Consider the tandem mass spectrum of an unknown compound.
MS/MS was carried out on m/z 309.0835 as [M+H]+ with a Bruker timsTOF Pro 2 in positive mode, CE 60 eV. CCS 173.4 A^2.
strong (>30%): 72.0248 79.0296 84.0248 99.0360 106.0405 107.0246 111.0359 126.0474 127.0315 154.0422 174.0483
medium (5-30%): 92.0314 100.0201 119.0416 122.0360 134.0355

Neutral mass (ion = [M+H]+): 309.0835 - 1.0073 = 308.0762 Da.
Mass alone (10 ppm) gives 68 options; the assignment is C10H14F2N4O3S, error +2.5 ppm, RDBE 5.
Reading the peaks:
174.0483 C6H6F2N3O+, loss of C4H9NO2S
106.0405 C5H4N3+, loss of C5H11F2NO3S
79.0296 C4H3N2+, loss of C6H12F2N2O3S
Pretty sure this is O=C(Nc1cnn(CC(F)F)c1)N1CCS(=O)(=O)CC1 - formula checks out as C10H14F2N4O3S.
